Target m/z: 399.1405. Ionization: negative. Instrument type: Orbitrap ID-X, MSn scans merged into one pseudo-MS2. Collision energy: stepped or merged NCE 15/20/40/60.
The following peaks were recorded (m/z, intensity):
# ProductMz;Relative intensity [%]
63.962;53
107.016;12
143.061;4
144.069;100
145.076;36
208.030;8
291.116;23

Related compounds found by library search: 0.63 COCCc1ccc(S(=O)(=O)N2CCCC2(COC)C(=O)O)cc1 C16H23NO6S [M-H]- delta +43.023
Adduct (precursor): [M-H]-
Provide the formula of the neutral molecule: C18H28N2O4S2
Assigned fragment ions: 145.076 C9H9N2-; 144.069 C9H8N2-; 63.962 O2S-
Best-matching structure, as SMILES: CCCS(=O)(=O)N1CCCc2cc(NS(=O)(=O)C3CCCCC3)ccc21
